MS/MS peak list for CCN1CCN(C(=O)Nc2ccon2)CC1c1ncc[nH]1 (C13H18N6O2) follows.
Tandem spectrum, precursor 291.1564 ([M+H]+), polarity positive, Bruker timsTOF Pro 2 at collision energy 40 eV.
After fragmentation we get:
Product m/z | rel_int | annotation
69.0454 | 14 | C3H5N2+
83.0609 | 10 | C4H7N2+
84.0687 | 18 | C4H8N2+
84.0813 | 23 | C5H10N+
111.0192 | 74 | C4H3N2O2+
111.0921 | 90 | C6H11N2+
113.1077 | 100 | C6H13N2+
CCS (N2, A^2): 163.5
